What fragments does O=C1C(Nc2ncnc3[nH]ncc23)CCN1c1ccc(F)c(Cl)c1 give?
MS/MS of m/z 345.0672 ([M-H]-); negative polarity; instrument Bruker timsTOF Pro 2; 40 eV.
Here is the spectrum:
Major [>30%]: 160.063 [C7H6N5-]. Moderate [5-30%]: 92.026, 119.036 [C5H3N4-], 133.016, 133.052 [C6H5N4-], 134.036, 134.047 [C5H4N5-], 144.002 [C6H4ClFN-], 173.034, 188.058 [C8H6N5O-]. Minor [<5%]: 105.033, 107.036.
CCS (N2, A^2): 181.3
